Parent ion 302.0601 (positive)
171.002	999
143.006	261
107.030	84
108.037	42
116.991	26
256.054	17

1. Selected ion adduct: [M+H]+
2. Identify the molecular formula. C13H13ClFNO4
3. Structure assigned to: 4-(2-chloro-4-fluoro-5-methylbenzoyl)morpholine-3-carboxylic acid
4. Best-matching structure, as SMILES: C1OCCN(C(=O)c2cc(C)c(F)cc2Cl)C1C(=O)O
5. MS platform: Bruker timsTOF Pro 2
6. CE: stepped 20/40/60 eV
7. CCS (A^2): 161.3
